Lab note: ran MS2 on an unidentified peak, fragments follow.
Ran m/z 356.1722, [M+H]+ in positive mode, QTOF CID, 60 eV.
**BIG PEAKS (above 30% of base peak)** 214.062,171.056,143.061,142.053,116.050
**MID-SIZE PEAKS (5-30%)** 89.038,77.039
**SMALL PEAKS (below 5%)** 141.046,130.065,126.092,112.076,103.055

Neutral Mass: 355.1644
Precursor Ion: C18H22N5O3+
Fragments: 214.062 C11H8N3O2+; 171.056 C10H7N2O+; 143.061 C9H7N2+; 142.053 C9H6N2+; 141.046 C9H5N2+; 126.092 C7H12NO+; 112.076 C6H10NO+; 77.039 C6H5+
Diagnostic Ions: 77.039 = phenyl
Formula: C18H21N5O3
Rdbe: 11
Groups: amide, tertiary amine, benzene ring, morpholine, pyrrolidine, pyrazole
Smiles: CN1CCOC2CN(C(=O)c3cc(C(N)=O)n(-c4ccccc4)n3)CC21
